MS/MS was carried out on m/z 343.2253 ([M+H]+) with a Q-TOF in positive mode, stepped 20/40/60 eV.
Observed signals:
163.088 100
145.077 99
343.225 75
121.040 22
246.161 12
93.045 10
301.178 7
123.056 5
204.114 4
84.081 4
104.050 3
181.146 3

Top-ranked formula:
C18H26N6O
Annotated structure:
Cc1nc(C)nn1C1CCCN(C(=O)c2cccnc2NC(C)C)C1
